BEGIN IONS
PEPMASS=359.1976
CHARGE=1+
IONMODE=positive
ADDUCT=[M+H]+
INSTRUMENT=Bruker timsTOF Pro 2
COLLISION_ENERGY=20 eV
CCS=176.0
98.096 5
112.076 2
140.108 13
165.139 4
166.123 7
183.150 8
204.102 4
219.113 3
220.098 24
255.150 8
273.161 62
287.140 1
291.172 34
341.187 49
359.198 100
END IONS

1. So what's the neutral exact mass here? 358.1893
2. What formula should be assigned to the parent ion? C20H27N2O4+
3. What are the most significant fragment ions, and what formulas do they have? 341.187 C20H25N2O3+; 291.172 C16H23N2O3+; 273.161 C16H21N2O2+; 220.098 C12H14NO3+; 140.108 C8H14NO+
4. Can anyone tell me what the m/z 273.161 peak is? C16H21N2O2+
5. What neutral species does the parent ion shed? H2O (water) to 341.187
6. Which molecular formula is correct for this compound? C20H26N2O4
7. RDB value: 9
8. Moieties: carboxylic acid, amide, benzene ring, piperazine
9. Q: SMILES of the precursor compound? CC1(C)CN(C(=O)C2CC2)CCN1C(=O)CCc1ccc(C(=O)O)cc1
